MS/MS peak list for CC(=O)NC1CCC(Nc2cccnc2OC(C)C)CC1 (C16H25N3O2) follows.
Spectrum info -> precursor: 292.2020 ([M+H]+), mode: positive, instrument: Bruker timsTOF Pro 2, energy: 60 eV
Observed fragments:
mz,intensity,formula
66.0349,3,C4H4N+
77.0394,13,C6H5+
79.0553,61,C6H7+
81.0709,100,C6H9+
93.0453,89,C5H5N2+
98.0971,22,C6H12N+
110.0480,2,C5H6N2O+
111.0561,36,C5H7N2O+
140.1078,3,C8H14NO+
